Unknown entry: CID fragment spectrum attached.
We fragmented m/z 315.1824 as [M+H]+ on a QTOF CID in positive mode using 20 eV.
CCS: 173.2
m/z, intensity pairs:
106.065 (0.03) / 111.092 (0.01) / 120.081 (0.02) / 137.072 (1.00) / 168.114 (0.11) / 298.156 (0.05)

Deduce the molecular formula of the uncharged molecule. C17H22N4O2. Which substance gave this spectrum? 3-[N-methyl-1-(1,3,5-trimethyl-1H-pyrazol-4-yl)formamido]-3-phenylpropanamide. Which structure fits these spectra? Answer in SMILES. Cc1nn(C)c(C)c1C(=O)N(C)C(CC(N)=O)c1ccccc1.
